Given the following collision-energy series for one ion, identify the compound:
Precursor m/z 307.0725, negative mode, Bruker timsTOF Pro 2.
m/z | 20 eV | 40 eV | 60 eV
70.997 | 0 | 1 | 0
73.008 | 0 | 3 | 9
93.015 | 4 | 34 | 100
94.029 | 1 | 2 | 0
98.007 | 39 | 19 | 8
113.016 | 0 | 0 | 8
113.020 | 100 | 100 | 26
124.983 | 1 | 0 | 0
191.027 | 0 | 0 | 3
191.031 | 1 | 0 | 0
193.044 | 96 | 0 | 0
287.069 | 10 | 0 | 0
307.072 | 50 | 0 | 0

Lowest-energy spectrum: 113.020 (C6H3F2-) on top. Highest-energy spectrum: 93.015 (C6H2F-) on top.
{"adduct": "[M-H]-", "formula": "C15H14F2N2OS", "name": "N-[cyclopropyl(4-methyl-1,3-thiazol-2-yl)methyl]-2,3-difluorobenzamide", "smiles": "Cc1csc(C(NC(=O)c2cccc(F)c2F)C2CC2)n1"}
